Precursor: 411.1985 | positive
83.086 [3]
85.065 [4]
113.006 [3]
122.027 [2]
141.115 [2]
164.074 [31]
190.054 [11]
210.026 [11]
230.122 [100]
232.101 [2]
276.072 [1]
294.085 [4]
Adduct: [M+NH4]+
Formula: C17H31NO5S2
Precursor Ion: C17H35N2O5S2+
Groups: amide; sulfone
Smiles: C1CN(C(=O)C(C(C)C)S(=O)(=O)C2CCCCC2)CCC(C)S1(=O)=O
Name: 4-[2-(cyclohexanesulfonyl)-3-methylbutanoyl]-7-methyl-1lambda6,4-thiazepane-1,1-dione
Instrument: Bruker timsTOF Pro 2
Collision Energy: 40 eV
Ccs: 276.4
